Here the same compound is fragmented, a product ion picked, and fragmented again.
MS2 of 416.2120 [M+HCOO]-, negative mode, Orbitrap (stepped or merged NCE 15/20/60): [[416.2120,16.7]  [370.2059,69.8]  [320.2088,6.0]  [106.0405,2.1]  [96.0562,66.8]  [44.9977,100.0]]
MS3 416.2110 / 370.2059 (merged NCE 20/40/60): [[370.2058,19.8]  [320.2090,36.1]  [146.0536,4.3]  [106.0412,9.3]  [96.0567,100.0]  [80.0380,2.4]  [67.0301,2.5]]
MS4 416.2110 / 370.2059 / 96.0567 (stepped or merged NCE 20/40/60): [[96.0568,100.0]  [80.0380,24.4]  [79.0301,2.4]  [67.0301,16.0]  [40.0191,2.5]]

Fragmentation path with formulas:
C18H28F2N5O4-, minus CH2O2 gives C17H26F2N5O2-, minus C13H20F2N2O2 gives C4H6N3-
- Molecular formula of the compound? C17H27F2N5O2
- 2D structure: O=C(NCc1nccn1C(F)F)NCC1(N2CCOCC2)CCCCC1
